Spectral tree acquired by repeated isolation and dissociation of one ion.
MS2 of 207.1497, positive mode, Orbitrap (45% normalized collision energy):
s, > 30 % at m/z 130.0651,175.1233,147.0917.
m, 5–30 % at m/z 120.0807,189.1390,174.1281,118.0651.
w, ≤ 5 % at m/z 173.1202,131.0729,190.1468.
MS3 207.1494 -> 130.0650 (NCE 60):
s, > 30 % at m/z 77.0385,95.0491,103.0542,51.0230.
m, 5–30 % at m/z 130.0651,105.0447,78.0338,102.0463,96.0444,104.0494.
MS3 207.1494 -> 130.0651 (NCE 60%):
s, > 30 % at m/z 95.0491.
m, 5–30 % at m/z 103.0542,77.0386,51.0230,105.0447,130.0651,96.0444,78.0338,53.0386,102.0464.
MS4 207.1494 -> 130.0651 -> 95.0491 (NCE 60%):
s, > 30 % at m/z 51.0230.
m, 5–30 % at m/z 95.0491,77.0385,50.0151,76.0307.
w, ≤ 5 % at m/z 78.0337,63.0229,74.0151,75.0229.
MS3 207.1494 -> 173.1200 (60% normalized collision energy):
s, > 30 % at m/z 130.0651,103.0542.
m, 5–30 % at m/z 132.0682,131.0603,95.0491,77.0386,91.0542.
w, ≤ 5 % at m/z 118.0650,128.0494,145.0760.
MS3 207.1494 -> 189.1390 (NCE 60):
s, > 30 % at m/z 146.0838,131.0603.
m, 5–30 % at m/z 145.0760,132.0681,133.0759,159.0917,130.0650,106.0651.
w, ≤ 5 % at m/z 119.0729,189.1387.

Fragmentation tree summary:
C12H19N2O+ -(C3H11NO)-> C9H8N+
C12H19N2O+ -(C3H11NO)-> C9H8N+
C12H19N2O+ -(H4NO)-> C12H15N+
C12H19N2O+ -(H2O)-> C12H17N2+
{"adduct": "[M+H]+", "formula": "C12H18N2O", "class": "Benzene and substituted derivatives / Toluenes", "smiles": "CCCCc1ccc(N=CNO)c(C)c1"}
